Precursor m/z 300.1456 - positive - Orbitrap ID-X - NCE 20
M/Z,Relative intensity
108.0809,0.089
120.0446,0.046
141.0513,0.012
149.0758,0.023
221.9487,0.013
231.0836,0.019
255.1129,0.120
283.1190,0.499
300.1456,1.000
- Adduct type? [M+H]+
- MONOISOTOPIC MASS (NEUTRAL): 299.1382
- Provide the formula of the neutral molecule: C15H17N5O2
- What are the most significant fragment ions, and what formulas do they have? 283.1190 C15H15N4O2+; 120.0446 C7H6NO+
- What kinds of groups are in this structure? amide; benzene ring
- Which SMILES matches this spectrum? C1c2c(nnn2C)CCC1C(=O)Nc1ccc(C(N)=O)cc1
